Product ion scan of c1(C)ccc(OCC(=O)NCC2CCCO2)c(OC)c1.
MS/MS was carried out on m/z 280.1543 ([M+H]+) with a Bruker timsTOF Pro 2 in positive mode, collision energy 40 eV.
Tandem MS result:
91.0553(87) (C7H7+)
121.0654(60) (C8H9O+)
123.0452(102) (C7H7O2+)
123.0814(86) (C8H11O+)
135.0448(152) (C8H7O2+)
136.0526(999) (C8H8O2+)
138.0682(133) (C8H10O2+)
151.0761(181) (C9H11O2+)
